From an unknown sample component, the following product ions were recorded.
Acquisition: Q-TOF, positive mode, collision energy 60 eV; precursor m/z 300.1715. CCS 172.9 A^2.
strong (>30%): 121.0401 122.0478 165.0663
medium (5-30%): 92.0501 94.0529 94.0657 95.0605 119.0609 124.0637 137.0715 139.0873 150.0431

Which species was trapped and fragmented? [M+H]+
Determine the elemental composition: C17H21N3O2
Connectivity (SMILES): Cc1ccc(CCNC(=O)Nc2cn(C)c(=O)cc2C)cc1
